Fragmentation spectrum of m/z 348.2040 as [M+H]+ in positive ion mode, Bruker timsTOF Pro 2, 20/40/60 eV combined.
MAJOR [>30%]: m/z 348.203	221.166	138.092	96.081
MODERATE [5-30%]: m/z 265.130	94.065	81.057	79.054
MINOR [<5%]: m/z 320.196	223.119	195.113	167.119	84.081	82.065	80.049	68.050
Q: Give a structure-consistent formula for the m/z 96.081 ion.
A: C6H10N+
Q: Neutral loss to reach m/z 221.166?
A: C4H5N3O2
Q: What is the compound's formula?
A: C17H25N5O3
Q: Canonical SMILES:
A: COC(=O)c1cn(C2CCN(Cc3ncc(C(C)(C)C)o3)CC2)nn1
